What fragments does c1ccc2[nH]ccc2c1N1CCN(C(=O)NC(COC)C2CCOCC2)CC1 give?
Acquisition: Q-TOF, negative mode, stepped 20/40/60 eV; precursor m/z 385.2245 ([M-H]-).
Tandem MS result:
+++ [>30%]:
200.119 [C12H14N3-],385.225 [C21H29N4O3-]
++ [5-30%]:
130.053,143.061 [C9H7N2-]
Ion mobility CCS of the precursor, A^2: 207.6
